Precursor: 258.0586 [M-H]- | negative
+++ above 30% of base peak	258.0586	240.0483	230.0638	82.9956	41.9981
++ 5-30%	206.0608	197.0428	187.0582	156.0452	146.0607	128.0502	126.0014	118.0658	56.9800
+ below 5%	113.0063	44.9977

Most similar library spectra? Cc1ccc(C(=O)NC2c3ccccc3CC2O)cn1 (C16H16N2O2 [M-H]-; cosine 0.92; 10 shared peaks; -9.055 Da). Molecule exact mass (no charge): 259.0667. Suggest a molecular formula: C14H13NO2S. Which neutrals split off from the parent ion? H2O (water) to 240.0483, CO (carbon monoxide) to 230.0638. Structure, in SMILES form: c1cscc1C(=O)NC1c2ccccc2CC1O. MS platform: Orbitrap ID-X. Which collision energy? merged NCE 20/30/60.
